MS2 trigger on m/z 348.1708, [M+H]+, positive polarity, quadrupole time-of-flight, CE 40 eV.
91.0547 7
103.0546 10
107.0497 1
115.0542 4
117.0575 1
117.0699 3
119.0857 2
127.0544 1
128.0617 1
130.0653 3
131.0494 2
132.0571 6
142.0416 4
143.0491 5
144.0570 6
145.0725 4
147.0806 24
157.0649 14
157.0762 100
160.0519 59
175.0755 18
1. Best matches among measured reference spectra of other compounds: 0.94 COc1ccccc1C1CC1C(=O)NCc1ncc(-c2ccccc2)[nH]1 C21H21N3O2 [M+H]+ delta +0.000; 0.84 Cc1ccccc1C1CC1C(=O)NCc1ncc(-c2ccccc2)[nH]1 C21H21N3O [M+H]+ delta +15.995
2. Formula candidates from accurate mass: C21H21N3O2 (+0.4 ppm), C16H24F3N3S (-2.2 ppm), C11H27F2N5OS2 (+2.9 ppm); 50 CHNOPSFCl formulas within 10 ppm
3. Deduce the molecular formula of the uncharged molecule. C21H21N3O2
4. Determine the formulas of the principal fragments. 160.0519 C8H6N3O+, 157.0762 C10H9N2+, 147.0806 C10H11O+
5. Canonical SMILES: COc1ccc(C2CC2C(=O)NCc2ncc(-c3ccccc3)[nH]2)cc1
